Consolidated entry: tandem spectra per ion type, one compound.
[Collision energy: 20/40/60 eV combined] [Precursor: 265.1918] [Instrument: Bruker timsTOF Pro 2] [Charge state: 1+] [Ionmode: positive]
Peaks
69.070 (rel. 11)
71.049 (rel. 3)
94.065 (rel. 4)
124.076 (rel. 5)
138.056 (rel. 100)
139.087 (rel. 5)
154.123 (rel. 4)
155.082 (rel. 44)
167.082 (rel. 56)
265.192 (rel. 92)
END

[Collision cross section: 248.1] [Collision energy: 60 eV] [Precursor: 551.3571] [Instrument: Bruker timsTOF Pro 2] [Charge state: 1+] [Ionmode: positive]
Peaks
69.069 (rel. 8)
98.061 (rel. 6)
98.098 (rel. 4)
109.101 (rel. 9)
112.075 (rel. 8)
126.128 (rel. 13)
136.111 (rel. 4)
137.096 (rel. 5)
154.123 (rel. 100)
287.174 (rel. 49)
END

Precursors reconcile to 264.1845 from 265.1918 as [M+H]+; 264.1839 from 551.3571 as [2M+Na]+.
Which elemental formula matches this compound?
C15H24N2O2
Q: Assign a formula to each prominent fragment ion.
from the [M+H]+ precursor, 167.082 C8H11N2O2+; 155.082 C7H11N2O2+; 138.056 C7H8NO2+; 124.076 C7H10NO+; 69.070 C5H9+
Report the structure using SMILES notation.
CCC1CCCCCN1C(=O)c1cc(C(C)C)on1
